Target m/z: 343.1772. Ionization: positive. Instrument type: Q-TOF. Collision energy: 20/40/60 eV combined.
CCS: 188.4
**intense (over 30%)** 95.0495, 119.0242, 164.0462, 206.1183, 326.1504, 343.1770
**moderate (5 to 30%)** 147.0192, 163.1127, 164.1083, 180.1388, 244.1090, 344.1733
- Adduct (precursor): [M+H]+
- what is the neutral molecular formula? C18H22N4O3
- Suggested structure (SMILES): Cc1ccc(C2CC(C)CCN2C(=O)Nc2ccc(C(N)=O)nc2)o1
